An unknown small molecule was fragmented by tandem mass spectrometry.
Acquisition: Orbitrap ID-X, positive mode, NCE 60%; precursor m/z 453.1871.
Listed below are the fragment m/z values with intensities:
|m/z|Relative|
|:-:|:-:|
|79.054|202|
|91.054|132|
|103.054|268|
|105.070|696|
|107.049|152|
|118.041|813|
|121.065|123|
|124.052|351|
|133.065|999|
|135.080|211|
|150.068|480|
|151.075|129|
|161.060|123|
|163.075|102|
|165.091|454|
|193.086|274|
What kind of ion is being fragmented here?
[M+Na]+
Give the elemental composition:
C24H30O7
Name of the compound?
Maceneolignan H
What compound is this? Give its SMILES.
C=CCc1cc(OC)c(OC(C)C(OC(C)=O)c2ccc(OC)c(OC)c2)c(OC)c1
Name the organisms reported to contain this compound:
Myristica fragrans
